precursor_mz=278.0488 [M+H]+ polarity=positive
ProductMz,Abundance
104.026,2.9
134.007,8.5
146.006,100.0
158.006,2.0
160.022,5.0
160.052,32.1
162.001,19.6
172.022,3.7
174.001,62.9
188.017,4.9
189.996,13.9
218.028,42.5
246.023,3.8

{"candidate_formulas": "C10H12FNO5S (-1.8 ppm), C13H11NO4S (+2.3 ppm), C15H13Cl2N (-3.5 ppm), C6H14ClFN3O4P (+7.5 ppm), C12H14Cl2FNO (-7.7 ppm); 36 CHNOPSFCl formulas within 10 ppm", "formula": "C13H11NO4S", "precursor_ion": "C13H12NO4S+", "fragments": "218.028 C11H8NO2S+; 174.001 C9H4NOS+; 146.006 C8H4NS+", "groups": "ester, methoxy, benzene ring, thiazole", "smiles": "COC(=O)c1nc(-c2ccc3c(c2)OCCO3)cs1", "instrument": "Bruker timsTOF Pro 2", "collision_energy": "40 eV", "ccs": "158.4"}
